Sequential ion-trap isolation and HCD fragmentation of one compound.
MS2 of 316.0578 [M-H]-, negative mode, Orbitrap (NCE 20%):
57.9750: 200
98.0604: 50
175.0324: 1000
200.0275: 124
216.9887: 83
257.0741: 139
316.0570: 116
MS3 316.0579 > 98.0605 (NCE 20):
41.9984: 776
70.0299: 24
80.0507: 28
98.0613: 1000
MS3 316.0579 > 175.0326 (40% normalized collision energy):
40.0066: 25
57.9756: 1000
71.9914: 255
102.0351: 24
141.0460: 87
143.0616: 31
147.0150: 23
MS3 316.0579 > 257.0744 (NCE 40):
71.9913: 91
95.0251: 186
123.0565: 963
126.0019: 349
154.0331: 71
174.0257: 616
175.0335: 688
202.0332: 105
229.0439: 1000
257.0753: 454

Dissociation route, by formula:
C15H14N3OS2- -(C10H6N2S2)-> C5H8NO-
C15H14N3OS2- -(C6H7NOS)-> C9H7N2S-
C15H14N3OS2- -(CHNS)-> C14H13N2OS-
Elemental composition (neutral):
C15H15N3OS2
Write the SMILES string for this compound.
O=C(NC(=S)Nc1nc(-c2ccccc2)cs1)C1CCC1
Compound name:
N-[(4-phenyl-1,3-thiazol-2-yl)carbamothioyl]cyclobutanecarboxamide
